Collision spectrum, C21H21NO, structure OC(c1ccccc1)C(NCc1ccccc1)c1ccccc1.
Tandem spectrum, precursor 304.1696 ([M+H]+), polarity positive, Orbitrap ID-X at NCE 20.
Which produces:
dominant: [91.0539 [C7H7+] 108.0805 [C7H10N+] 197.0960 [C14H13O+]]
intermediate: [105.0332 [C7H5O+] 286.1597 [C21H20N+] 304.1699 [C21H22NO+]]
minor: [119.0489 [C8H7O+]]
